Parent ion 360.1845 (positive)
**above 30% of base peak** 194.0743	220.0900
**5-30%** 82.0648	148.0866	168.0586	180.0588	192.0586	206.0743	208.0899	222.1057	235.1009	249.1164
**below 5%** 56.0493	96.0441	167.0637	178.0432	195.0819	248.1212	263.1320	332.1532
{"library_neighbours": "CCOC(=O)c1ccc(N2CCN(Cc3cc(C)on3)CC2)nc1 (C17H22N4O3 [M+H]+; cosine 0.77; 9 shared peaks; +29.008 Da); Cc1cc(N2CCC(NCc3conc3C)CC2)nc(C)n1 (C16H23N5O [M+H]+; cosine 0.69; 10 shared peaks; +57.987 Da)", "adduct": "[M+H]+", "neutral_mass": "359.1780", "formula": "C18H25N5OS", "fragments": "249.1164 C12H17N4S+, 235.1009 C11H15N4S+, 222.1057 C11H16N3S+, 220.0900 C11H14N3S+, 194.0743 C9H12N3S+, 180.0588 C8H10N3S+, 168.0586 C7H10N3S+, 82.0648 C5H8N+", "groups": "tertiary amine; thioether; piperazine; pyrimidine", "smiles": "CSc1nc(C2CCC2)cc(N2CCN(Cc3cc(C)on3)CC2)n1", "instrument": "Orbitrap ID-X", "collision_energy": "NCE 60%"}
